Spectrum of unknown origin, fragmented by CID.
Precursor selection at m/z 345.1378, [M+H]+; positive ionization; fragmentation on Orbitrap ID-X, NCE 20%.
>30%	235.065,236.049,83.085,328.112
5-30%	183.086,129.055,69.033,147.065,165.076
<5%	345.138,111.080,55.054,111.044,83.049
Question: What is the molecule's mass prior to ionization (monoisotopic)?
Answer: 344.1307
Question: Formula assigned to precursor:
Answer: C17H21N4O2S+
Question: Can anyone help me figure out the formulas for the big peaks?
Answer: 328.112 C17H18N3O2S+, 236.049 C10H10N3O2S+, 235.065 C10H11N4OS+, 111.080 C7H11O+, 83.085 C6H11+, 69.033 C4H5O+
Question: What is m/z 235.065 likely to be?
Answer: C10H11N4OS+
Question: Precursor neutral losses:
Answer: H3N (ammonia) to 328.112
Question: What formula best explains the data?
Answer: C17H20N4O2S
Question: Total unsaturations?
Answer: 10
Question: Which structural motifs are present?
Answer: amide; aniline nitrogen; benzene ring; thiazole
Question: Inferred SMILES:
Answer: NC(=O)c1nc(Nc2ccccc2)sc1NC(=O)C1CCCCC1
